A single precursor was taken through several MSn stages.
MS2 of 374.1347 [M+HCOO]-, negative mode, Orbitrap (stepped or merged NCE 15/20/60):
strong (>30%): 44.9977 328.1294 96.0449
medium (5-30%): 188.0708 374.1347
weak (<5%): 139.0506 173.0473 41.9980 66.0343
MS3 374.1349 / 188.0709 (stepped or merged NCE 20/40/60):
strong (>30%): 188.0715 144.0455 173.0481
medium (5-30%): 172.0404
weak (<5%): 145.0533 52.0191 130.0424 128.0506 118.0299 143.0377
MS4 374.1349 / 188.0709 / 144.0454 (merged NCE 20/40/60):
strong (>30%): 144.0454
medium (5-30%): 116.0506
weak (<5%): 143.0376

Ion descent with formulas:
C18H20N3O6-, minus C7H10N2O4 gives C11H10NO2-, minus C2H4O gives C9H6NO-
- Which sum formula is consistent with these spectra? C17H19N3O4
- Molecular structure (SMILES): COc1cccc(N2CC(NC(=O)NCc3ccco3)CC2=O)c1
